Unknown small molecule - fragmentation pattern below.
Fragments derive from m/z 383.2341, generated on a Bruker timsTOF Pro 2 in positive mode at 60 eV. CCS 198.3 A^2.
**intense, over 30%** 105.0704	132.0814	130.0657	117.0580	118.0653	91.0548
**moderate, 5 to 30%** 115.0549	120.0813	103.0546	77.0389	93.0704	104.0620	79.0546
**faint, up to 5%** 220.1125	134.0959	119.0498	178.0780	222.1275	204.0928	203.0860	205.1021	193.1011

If [M+H]+ is correct, the neutral compound is 383.2341 - 1.0073 = 382.2268 Da.
Elemental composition C23H30N2O3 (+3.1 ppm, RDBE 10), picked from 45 formulas within 10 ppm.
Key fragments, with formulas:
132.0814 C9H10N+, loss of C14H21NO3
130.0657 C9H8N+, loss of C14H23NO3
118.0653 C8H8N+, loss of C15H23NO3
117.0580 C8H7N+, loss of C15H24NO3
115.0549 C9H7+, loss of C14H24N2O3
105.0704 C8H9+, loss of C15H22N2O3
91.0548 C7H7+, loss of C16H24N2O3; benzyl/tropylium
Likely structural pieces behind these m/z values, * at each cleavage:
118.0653 *Cc1ccccc1CN*
117.0580 *Cc1ccccc1CN*
Thus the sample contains 2-(5,5-dimethyl-2-phenylmorpholin-4-yl)-N-{[2-(methoxymethyl)phenyl]methyl}acetamide (C23H30N2O3), drawn as COCc1ccccc1CNC(=O)CN1CC(c2ccccc2)OCC1(C)C.
